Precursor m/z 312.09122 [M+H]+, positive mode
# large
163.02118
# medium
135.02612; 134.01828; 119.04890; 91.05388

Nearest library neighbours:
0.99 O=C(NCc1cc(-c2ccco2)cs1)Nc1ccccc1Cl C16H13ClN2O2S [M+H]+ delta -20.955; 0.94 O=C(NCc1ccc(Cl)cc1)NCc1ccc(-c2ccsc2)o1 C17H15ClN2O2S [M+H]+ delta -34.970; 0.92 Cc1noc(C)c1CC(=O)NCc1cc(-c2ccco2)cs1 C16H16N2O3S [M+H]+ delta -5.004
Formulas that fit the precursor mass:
C15H13N5OS (-0.4 ppm), C10H13F4N5S (+3.7 ppm), C10H17NO10 (-4.2 ppm); 25 CHNOPSFCl formulas within 5 ppm
Chemical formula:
C15H13N5OS
Which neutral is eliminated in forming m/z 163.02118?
C6H7N5
Translate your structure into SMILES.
c1(NCc2cc(-c3ccco3)cs2)cc(C)nc2ncnn12
MS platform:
Orbitrap ID-X
Collision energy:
NCE 60
